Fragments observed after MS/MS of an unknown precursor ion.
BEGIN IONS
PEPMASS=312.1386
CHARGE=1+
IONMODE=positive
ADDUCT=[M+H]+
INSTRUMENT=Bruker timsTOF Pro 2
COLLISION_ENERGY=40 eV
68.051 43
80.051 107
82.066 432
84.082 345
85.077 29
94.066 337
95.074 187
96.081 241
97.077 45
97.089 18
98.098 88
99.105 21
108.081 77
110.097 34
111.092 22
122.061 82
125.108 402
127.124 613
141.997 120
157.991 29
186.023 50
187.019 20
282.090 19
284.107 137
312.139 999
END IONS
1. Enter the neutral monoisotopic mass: 311.1304
2. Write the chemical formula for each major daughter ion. 284.107 C12H18N3O3S+, 127.124 C7H15N2+, 125.108 C7H13N2+, 96.081 C6H10N+, 95.074 C6H9N+, 94.066 C6H8N+, 84.082 C5H10N+, 82.066 C5H8N+
3. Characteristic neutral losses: C2H4 (ethylene) to 284.107
4. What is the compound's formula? C14H21N3O3S
5. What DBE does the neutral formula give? 6
6. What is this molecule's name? 3-{[(3aR,6aS)-5-methyl-octahydropyrrolo[3,4-c]pyrrol-2-yl]sulfonyl}-4-ethoxypyridine
7. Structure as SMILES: CCOc1ccncc1S(=O)(=O)N1CC2CN(C)CC2C1
